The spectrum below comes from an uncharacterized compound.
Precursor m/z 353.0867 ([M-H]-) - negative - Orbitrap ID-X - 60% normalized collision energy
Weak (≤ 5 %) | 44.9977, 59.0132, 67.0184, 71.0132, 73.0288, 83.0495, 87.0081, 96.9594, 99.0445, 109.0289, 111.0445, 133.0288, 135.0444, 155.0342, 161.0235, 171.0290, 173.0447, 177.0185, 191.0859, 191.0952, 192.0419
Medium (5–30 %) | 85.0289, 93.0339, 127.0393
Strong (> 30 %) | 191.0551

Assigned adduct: [M-H]-. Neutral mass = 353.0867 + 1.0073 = 354.0940 Da.
Accurate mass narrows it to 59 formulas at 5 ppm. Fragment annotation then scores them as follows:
C10H11FN10O4 -2.5 ppm, 98%
C16H18O9 -3.1 ppm, 98%
C12H14F4N4O4 -3.2 ppm, 98%
Coverage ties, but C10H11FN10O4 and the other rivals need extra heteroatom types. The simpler C16H18O9 is right (-3.1 ppm; RDBE 8).
The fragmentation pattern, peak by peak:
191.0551 C7H11O6-, loss of a caffeoyl unit (C9H6O3); quinate
135.0444 C8H7O2-, loss of C8H10O7
127.0393 C6H7O3-, loss of C10H10O6
93.0339 C6H5O-, loss of C10H12O8
85.0289 C4H5O2-, loss of C12H12O7
Explained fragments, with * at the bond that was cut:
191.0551 *OC1(C(=O)O)CC(O)C(O)C(O)C1
135.0444 *C=Cc1ccc(O)c(O)c1
127.0393 *C1(*)CC(O)C(O)C(O)C1
How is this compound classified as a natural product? Shikimates and Phenylpropanoids > Phenylpropanoids (C6-C3) > Cinnamic acids and derivatives
Top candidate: 1-Caffeoylquinic acid, C16H18O9, SMILES OC1C(O)CC(OC(=O)C=Cc2ccc(O)c(O)c2)(C(=O)O)CC1O
